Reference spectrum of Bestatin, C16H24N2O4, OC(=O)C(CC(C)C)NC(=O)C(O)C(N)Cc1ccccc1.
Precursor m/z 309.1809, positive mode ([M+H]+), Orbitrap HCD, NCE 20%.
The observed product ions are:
#              mass/charge    int
1              86.096         2
2              120.080        100
3              132.102        3
4              144.102        8
5              190.107        4
6              309.181        24
